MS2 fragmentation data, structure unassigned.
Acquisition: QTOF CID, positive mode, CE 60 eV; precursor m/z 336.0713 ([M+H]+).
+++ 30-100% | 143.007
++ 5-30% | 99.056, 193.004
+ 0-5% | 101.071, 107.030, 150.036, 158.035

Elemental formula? C13H13ClF3N3O2
Please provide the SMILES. O=C1CN(C(=O)NC(c2ccc(Cl)cc2)C(F)(F)F)CCN1
